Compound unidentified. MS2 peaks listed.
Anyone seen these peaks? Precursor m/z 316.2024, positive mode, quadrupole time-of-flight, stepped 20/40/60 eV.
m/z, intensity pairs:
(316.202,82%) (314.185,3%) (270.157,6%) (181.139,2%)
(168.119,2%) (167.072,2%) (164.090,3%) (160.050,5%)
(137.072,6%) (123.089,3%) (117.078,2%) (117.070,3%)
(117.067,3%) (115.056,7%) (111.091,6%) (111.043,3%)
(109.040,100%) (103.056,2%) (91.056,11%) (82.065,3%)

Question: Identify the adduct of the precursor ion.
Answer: [M+H]+
Question: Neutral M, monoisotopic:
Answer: 315.1947
Question: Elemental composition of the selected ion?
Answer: C18H26N3O2+
Question: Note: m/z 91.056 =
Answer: C7H7+
Question: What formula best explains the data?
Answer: C18H25N3O2
Question: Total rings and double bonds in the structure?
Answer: 8
Question: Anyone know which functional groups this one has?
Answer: amide, methoxy, tertiary amine, nitrile, benzene ring
Question: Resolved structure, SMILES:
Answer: COCC1CCCCN(CCC(=O)Nc2ccccc2C#N)C1
